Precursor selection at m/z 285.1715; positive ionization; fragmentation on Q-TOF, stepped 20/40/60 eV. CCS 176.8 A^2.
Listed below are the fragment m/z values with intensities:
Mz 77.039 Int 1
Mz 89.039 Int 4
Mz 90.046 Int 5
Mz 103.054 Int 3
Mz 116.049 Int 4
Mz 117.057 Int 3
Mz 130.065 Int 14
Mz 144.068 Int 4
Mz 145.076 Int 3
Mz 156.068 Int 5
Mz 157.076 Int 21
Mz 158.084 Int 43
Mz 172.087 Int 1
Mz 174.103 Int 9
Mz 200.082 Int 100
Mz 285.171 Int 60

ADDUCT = [M+H]+
NEUTRAL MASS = 284.1637
FRAGMENTS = 200.082 C11H10N3O+; 158.084 C10H10N2+; 157.076 C10H9N2+
FORMULA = C16H20N4O
RDBE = 9
NAME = 3-(2-cyclopropylethyl)-1-{[3-(1H-imidazol-1-yl)phenyl]methyl}urea
SMILES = C(=O)(NCCC1CC1)NCc1cccc(-n2ccnc2)c1
